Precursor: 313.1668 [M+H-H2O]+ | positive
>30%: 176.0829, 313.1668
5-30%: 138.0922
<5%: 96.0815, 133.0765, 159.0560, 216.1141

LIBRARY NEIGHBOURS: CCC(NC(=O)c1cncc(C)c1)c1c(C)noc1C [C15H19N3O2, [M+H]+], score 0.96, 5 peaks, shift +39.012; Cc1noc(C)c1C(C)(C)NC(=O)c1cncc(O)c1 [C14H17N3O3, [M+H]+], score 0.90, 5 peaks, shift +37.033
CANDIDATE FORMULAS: C10H22N10OS (+0.6 ppm), C17H22N4O3 (+2.7 ppm), C17H30O2S2 (+4.1 ppm), C17H25ClF2N2 (+8.0 ppm), C11H27ClN4O5 (+9.4 ppm); 38 CHNOPSFCl formulas within 10 ppm
FORMULA: C17H22N4O3
PRECURSOR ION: C17H21N4O2+
GROUPS: amide, pyrrolidine
SMILES: Cc1ncoc1C(=O)N1CC2CCCC2(c2nc(C(C)C)no2)C1
INSTRUMENT: Bruker timsTOF Pro 2
COLLISION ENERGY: 20 eV
CCS: 183.9
